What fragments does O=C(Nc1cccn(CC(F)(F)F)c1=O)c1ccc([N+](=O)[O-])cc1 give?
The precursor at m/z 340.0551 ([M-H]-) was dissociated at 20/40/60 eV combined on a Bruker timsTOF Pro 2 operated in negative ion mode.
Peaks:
above 30% of base peak	300.042	320.048	340.054
5-30%	122.025	210.060	226.054	256.053
CCS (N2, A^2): 172.4
